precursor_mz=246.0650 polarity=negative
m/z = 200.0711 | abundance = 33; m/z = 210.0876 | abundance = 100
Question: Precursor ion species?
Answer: [M+Cl]-
Question: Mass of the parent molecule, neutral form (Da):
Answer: 211.0957
Question: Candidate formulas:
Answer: C9H13N3O3 (-0.4 ppm), C7H15F2N3S (+0.6 ppm)
Question: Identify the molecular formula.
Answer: C9H13N3O3
Question: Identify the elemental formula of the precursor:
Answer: C9H13ClN3O3-
Question: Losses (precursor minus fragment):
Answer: ClH (hydrogen chloride) to 210.0876
Question: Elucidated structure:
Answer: Cn1cc(C2OCCCC2C(=O)O)nn1
Question: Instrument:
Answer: Orbitrap ID-X
Question: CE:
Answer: 15% (normalized)
